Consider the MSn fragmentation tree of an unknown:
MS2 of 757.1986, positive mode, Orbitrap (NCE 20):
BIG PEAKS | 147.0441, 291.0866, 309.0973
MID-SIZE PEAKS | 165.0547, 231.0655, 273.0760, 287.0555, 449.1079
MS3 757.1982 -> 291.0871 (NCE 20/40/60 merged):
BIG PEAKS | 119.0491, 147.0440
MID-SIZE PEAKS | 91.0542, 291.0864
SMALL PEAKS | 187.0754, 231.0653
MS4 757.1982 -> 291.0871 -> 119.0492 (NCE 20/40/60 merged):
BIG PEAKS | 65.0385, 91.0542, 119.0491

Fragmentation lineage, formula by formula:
C36H37O18+ -(C21H22O12)-> C15H15O6+ -(C7H8O5)-> C8H7O+
Adduct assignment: [M+H]+. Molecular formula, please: C36H36O18. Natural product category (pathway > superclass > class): Shikimates and Phenylpropanoids / Flavonoids / Flavonols. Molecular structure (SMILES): O=C(C=Cc1ccc(O)cc1)OC1C(Oc2c(-c3ccc(O)cc3)oc3cc(OC4OC(CO)C(O)C(O)C4O)cc(O)c3c2=O)OC(CO)C(O)C1O.
